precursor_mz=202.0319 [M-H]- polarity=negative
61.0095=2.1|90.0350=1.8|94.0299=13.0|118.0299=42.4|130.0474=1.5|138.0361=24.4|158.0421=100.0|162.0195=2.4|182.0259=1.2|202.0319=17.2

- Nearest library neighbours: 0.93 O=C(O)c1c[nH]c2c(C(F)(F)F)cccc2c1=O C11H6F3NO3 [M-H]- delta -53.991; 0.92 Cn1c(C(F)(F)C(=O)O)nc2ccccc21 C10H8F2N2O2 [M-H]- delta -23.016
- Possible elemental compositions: C6H9F4NS (0.0 ppm), C5H12Cl2FN3 (-0.3 ppm), C8H7F2NO3 (-1.1 ppm), C11H6FNO2 (+4.5 ppm)
- what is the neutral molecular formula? C8H7F2NO3
- Substructures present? carboxylic acid; pyridine
- What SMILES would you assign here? O=C(O)c1ccn(CC(F)F)c(=O)c1
- Which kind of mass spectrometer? Orbitrap ID-X
- Energy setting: NCE 20
